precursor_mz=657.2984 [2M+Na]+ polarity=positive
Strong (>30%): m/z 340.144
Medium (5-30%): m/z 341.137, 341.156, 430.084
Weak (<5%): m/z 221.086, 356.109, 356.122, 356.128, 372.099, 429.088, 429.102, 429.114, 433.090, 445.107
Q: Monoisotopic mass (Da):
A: 317.1540
Q: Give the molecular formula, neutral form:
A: C17H20FN3O2
Q: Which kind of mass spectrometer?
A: Bruker timsTOF Pro 2
Q: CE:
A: 20 eV
Q: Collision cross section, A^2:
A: 236.4
